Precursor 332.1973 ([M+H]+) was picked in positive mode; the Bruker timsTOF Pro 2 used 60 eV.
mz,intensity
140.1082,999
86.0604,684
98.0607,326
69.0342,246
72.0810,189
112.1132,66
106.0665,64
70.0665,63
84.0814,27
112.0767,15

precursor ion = C18H26N3O3+
diagnostic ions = 72.0810 = valine immonium; 70.0665 = pyrrolinium (proline/pyrrolidine immonium)
formula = C18H25N3O3
smiles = CC(C)C(C(=O)N(C)Cc1ccc(C(N)=O)cc1)N1CCCC1=O
name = 4-{[N,3-dimethyl-2-(2-oxopyrrolidin-1-yl)butanamido]methyl}benzamide
